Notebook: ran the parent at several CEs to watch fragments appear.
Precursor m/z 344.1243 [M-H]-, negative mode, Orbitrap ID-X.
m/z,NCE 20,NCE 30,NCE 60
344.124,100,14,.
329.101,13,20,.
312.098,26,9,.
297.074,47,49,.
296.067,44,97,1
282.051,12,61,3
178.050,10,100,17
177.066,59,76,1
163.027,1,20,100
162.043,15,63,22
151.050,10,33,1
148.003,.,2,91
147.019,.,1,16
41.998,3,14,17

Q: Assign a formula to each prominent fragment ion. 329.101 C16H15N3O5-; 312.098 C16H14N3O4-; 296.067 C15H10N3O4-; 178.050 C9H8NO3-; 177.066 C9H9N2O2-; 162.043 C8H6N2O2-; 151.050 C7H7N2O2-; 147.019 C7H3N2O2-. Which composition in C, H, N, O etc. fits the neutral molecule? C17H19N3O5. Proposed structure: COc1cc(OC)c(OC)cc1C=NNC(=O)c1ccc(=O)n(C)c1.
